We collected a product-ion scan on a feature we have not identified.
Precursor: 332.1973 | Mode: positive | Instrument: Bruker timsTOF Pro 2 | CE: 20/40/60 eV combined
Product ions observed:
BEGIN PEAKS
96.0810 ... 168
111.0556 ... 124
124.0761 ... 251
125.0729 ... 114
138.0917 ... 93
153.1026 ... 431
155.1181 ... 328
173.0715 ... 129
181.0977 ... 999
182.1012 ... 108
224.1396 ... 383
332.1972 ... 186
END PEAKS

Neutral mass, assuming [M+H]+: 332.1973 - 1.0073 = 331.1900 Da.
With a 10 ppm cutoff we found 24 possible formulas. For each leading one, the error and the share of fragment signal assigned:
C18H25N3O3 +1.3 ppm, 93%
C15H26FN3O4 -2.1 ppm, 92%
C12H26N7O2P +4.4 ppm, 92%
Assigned: C18H25N3O3; ppm error +1.3; rings + double bonds 8.
Fragment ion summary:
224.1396 C11H18N3O2+, loss of C7H8O
181.0977 C9H13N2O2+, loss of C9H13NO
173.0715 C10H9N2O+, loss of C8H17NO2
155.1181 C8H15N2O+, loss of C10H11NO2
153.1026 C8H13N2O+, loss of C10H13NO2
124.0761 C7H10NO+, loss of C11H16N2O2
96.0810 C6H10N+, loss of C12H16N2O3
Structural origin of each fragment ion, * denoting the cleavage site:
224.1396 *CCNC(=O)N1CCCC2C(=O)N(C)CC21
181.0977 *C(=O)N1CCCC2C(=O)N(C)CC21
155.1181 *N1CCCC2C(=O)N(C)CC21
153.1026 *N1CCCC2C(=O)N(C)CC21
Answer: (4aR,7aS)-6-methyl-N-[2-(3-methylphenoxy)ethyl]-5-oxo-octahydro-1H-pyrrolo[3,4-b]pyridine-1-carboxamide; C18H25N3O3; Cc1cccc(OCCNC(=O)N2CCCC3C(=O)N(C)CC32)c1
